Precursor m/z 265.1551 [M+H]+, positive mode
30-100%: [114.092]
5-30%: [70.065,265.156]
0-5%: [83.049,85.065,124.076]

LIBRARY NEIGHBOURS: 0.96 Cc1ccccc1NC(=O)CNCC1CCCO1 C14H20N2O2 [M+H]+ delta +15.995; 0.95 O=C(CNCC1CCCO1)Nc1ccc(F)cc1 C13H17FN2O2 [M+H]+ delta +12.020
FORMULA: C14H20N2O3
GROUPS: amide; methoxy; secondary amine; benzene ring
SMILES: O(C)c1cccc(NC(=O)CNCC2CCCO2)c1
NAME: N-(3-methoxyphenyl)-2-{[(oxolan-2-yl)methyl]amino}acetamide
INSTRUMENT: Bruker timsTOF Pro 2
COLLISION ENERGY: 20 eV
CCS: 167.5
